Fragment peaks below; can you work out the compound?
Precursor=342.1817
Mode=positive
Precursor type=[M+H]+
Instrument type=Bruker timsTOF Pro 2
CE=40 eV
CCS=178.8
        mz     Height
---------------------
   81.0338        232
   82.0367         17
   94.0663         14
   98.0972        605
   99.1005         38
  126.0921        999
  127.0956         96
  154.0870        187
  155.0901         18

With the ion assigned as [M+H]+, the free molecule has mass 342.1817 - 1.0073 = 341.1744.
43 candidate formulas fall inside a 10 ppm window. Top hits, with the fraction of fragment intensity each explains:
C12H23N9OS -0.6 ppm, 93%
C19H23N3O3 +1.4 ppm, 92%
C9H21F2N9O3 +2.6 ppm, 93%
C14H24ClN7O +3.9 ppm, 93%
C13H24N7O2P +4.4 ppm, 93%
Fragment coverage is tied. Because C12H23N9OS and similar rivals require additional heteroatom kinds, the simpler C19H23N3O3 is chosen (+1.4 ppm; RDBE 10).
Peak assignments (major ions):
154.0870 C8H12NO2+, loss of C11H12N2O
126.0921 C7H12NO+, loss of C12H12N2O2
98.0972 C6H12N+, loss of C13H12N2O3
81.0338 C5H5O+, loss of C14H19N3O2
Best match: c1(CN(Cc2cccnc2)C(=O)CN2CCCCCC2=O)ccco1 [C19H23N3O3]
